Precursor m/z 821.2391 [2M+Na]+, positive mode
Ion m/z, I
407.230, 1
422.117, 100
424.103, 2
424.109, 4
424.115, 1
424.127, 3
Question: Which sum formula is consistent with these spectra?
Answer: C20H21N3O4S
Question: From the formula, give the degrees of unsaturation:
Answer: 12
Question: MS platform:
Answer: Bruker timsTOF Pro 2
Question: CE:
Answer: 40 eV
Question: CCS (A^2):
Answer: 287.4
